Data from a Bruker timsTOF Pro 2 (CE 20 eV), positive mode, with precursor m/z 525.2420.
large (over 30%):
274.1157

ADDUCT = [2M+Na]+
NEUTRAL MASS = 251.1270
FORMULA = C12H17N3O3
RDBE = 6
